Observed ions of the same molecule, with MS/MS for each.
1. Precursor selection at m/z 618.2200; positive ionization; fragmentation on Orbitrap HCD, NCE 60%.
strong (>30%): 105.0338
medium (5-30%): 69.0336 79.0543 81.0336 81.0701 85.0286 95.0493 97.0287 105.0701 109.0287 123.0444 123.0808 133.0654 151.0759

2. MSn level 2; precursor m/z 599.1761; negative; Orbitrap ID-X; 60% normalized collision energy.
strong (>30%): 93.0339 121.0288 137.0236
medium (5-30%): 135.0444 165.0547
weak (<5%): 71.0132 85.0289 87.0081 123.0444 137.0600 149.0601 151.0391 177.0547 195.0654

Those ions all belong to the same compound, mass 600.1862 from 618.2200 as [M+NH4]+, 600.1834 from 599.1761 as [M-H]-.
1. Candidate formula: C30H32O13
2. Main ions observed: from the [M-H]- precursor, 165.0547 C9H9O3-, 137.0236 C7H5O3-, 135.0444 C8H7O2-, 121.0288 C7H5O2-, 93.0339 C6H5O-
3. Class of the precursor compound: Lipids and lipid-like molecules > Prenol lipids
4. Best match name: Benzoyloxypaeoniflorin
5. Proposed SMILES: CC12CC3(O)OC(O1)C1(COC(=O)c4ccc(O)cc4)C3CC21OC1OC(COC(=O)c2ccccc2)C(O)C(O)C1O
6. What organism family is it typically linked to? Paeoniaceae
